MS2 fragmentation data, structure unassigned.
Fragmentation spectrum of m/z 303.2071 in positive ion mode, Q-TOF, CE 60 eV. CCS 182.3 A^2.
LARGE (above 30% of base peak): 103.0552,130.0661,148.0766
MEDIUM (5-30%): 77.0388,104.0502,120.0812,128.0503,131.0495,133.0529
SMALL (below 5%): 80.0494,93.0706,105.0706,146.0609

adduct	[M+H]+
precursor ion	C18H27N2O2+
fragments	148.0766 C9H10NO+, 133.0529 C8H7NO+, 131.0495 C9H7O+, 130.0661 C9H8N+, 128.0503 C9H6N+, 120.0812 C8H10N+, 104.0502 C7H6N+, 77.0388 C6H5+
formula	C18H26N2O2
rdbe	7
smiles	O=C(CCC1CCCCC1)NC1CCCc2[nH]c(=O)ccc21
